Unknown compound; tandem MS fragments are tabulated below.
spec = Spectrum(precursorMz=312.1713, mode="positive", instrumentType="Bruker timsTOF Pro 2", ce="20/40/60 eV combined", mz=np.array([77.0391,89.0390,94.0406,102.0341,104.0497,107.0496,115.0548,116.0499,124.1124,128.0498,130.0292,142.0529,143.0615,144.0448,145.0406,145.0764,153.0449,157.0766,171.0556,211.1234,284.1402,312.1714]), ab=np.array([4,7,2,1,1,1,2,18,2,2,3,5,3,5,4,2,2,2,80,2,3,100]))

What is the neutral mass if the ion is [M+H]+? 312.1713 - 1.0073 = 311.1640 Da.
Candidates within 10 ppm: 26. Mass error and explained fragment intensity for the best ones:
C11H21N9S -0.1 ppm, 33%
C18H21N3O2 +2.1 ppm, 95%
C8H19F2N9O2 +3.4 ppm, 71%
C11H18FN9O +7.0 ppm, 39%
C11H26FN5S2 +8.5 ppm, 54%
Top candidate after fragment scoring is C18H21N3O2 at +2.1 ppm with RDBE 10.
The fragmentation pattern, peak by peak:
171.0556 C10H7N2O+, loss of C8H15NO
145.0406 C8H5N2O+, loss of C10H17NO
143.0615 C9H7N2+, loss of C9H15NO2
142.0529 C9H6N2+, loss of C9H16NO2
116.0499 C8H6N+, loss of C10H16N2O2
77.0391 C6H5+, loss of C12H17N3O2; phenyl
The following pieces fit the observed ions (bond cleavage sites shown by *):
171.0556 *C(=O)c1ccnn1-c1ccccc1
143.0615 *c1ccnn1-c1ccccc1
142.0529 *c1ccnn1-c1ccccc1
77.0391 *c1ccccc1
Assigned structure CC1CN(C(=O)c2ccnn2-c2ccccc2)CC2(CCC2)O1; molecular formula C18H21N3O2.
